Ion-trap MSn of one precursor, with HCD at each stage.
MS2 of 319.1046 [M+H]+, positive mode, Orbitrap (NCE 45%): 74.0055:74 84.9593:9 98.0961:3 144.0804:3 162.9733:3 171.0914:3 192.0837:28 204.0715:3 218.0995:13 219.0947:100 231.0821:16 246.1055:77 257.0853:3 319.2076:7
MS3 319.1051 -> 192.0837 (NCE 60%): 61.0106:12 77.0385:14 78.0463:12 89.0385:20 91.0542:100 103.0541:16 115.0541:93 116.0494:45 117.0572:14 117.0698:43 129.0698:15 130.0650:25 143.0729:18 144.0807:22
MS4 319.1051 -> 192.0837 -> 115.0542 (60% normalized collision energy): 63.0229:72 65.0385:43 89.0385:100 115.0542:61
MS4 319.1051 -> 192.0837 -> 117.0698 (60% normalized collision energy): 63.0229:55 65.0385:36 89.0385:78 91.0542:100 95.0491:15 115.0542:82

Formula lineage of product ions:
C15H19N4S2+ -(C4H5N3S)-> C11H14NS+
What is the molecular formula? C15H18N4S2. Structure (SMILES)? n1ncc(-c2cc3c(c(SC)n2)CCCCC3)nc1SC.
